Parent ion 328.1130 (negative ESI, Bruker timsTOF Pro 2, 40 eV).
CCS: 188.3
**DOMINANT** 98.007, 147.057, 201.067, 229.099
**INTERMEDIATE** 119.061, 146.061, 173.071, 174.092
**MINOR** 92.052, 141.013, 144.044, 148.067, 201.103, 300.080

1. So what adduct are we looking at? [M-H]-
2. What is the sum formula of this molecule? C17H19N3O2S
3. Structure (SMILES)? Cc1ncc(C(=O)NCc2cccc(NC(=O)C3CCC3)c2)s1
